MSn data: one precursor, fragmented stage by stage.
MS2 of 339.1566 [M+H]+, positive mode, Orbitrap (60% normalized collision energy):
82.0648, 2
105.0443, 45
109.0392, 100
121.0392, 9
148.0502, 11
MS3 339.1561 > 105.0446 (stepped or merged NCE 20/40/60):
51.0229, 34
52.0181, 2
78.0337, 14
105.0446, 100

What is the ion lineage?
C17H19N6O2+ -(C11H14N4O2)-> C6H5N2+
formula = C17H18N6O2
smiles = Cn1nccc1C(=O)N1CCCCC1c1nc(-c2ccncc2)no1
name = 4-{5-[1-(1-METHYL-1H-PYRAZOLE-5-CARBONYL)PIPERIDIN-2-YL]-1,2,4-OXADIAZOL-3-YL}PYRIDINE
